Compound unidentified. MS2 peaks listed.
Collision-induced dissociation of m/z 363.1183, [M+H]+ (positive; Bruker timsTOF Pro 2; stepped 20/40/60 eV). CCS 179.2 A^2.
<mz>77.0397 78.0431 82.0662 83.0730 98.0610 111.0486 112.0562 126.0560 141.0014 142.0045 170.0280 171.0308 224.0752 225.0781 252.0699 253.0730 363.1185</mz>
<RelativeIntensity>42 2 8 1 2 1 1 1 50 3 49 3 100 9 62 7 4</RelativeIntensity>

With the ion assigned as [M+H]+, the free molecule has mass 363.1183 - 1.0073 = 362.1110.
Q: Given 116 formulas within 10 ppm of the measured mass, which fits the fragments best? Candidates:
C16H13F3N6O +2.0 ppm, 99%
C18H19FN2O3S +2.7 ppm, 100%
C10H15FN8O6 +3.2 ppm, 100%
C18H22N2O2S2 -3.4 ppm, 100%
Explained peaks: C18H19FN2O3S ties C10H15FN8O6. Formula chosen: C18H19FN2O3S (+2.7 ppm, RDBE 10).
So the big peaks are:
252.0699 C12H14NO3S+, loss of C6H6FN
82.0662 C5H8N+, loss of C13H12FNO3S
Structure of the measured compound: 1-(benzenesulfonyl)-N-(2-fluorophenyl)piperidine-4-carboxamide, C18H19FN2O3S, O=S(=O)(c1ccccc1)N1CCC(C(=O)Nc2ccccc2F)CC1.
